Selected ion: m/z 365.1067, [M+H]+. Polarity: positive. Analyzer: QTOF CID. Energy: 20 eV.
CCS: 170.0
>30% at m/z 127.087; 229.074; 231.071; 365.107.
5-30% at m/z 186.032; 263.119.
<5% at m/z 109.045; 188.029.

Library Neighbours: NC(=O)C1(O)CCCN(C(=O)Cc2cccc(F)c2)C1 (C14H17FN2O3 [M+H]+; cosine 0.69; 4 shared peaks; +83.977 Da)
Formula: C18H18ClFN2O3
Fragments: 263.119 C14H16FN2O2+; 229.074 C10H14ClN2O2+; 186.032 C8H9ClNO2+; 127.087 C6H11N2O+
Diagnostic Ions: 109.045 = fluorobenzyl
Rdbe: 10
Smiles: Fc1cccc(CC(=O)N2CCCN(C(=O)c3ccc(Cl)o3)CC2)c1
